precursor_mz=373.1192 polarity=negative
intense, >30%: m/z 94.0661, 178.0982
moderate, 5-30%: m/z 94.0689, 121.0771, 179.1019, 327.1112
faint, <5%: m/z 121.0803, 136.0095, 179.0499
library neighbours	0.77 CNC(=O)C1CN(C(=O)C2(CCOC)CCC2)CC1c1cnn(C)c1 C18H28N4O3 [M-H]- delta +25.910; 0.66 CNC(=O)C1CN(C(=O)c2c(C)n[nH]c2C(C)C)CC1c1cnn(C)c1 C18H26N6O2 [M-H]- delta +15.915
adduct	[M+HCOO]-
formula	C13H20N4O4S
fragments	178.0982 C9H12N3O-, 121.0771 C7H9N2-, 94.0661 C6H8N-
smiles	N(C)C(=O)C1CN(S(=O)(=O)C2COC2)CC1c1cnn(C)c1
name	(3R,4S)-N-methyl-4-(1-methyl-1H-pyrazol-4-yl)-1-(oxetane-3-sulfonyl)pyrrolidine-3-carboxamide
instrument	Bruker timsTOF Pro 2
collision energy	40 eV
ccs	180.3
